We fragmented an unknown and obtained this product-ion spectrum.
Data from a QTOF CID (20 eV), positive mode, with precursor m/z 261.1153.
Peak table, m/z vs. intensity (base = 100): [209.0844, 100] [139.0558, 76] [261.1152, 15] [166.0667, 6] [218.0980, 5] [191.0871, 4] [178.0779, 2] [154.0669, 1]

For [M+H]+ the neutral molecule weighs 261.1153 - 1.0073 = 260.1080.
Mass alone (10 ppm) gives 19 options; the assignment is C13H13FN4O, error +2.6 ppm, RDBE 9.
Peak-by-peak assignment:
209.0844 C9H10FN4O+, loss of C4H4
139.0558 C8H8FO+, loss of C5H6N4
Suggested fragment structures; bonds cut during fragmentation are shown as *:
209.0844 *n1nnnc1Cc1ccc(OC)c(F)c1
139.0558 *Cc1ccc(OC)c(F)c1
What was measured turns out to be CC#CCn1nnnc1Cc1ccc(OC)c(F)c1, i.e. C13H13FN4O.
